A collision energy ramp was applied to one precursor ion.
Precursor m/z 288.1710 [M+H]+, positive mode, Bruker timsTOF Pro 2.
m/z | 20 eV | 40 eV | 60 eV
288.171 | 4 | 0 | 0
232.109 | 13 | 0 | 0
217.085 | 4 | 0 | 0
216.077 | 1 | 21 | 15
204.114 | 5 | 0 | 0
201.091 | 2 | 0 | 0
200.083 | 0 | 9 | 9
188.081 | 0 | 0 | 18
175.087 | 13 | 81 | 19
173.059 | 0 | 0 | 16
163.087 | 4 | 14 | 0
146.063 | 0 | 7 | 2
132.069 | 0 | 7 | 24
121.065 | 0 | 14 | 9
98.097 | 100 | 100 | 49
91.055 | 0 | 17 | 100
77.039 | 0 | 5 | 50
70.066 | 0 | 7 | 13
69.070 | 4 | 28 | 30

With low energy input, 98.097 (C6H12N+) is the prominent product ion; with high energy input, 91.055 (C7H7+) is.
1. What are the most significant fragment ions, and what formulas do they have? 232.109 C12H14N3O2+; 216.077 C11H10N3O2+; 188.081 C10H10N3O+; 175.087 C10H11N2O+; 163.087 C9H11N2O+; 132.069 C8H8N2+; 121.065 C8H9O+; 98.097 C6H12N+
2. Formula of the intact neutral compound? C16H21N3O2
3. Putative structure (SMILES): CCC1CCN1Cc1nc(-c2ccc(C)c(OC)c2)no1
4. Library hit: 5-[(2-ethylazetidin-1-yl)methyl]-3-(3-methoxy-4-methylphenyl)-1,2,4-oxadiazole
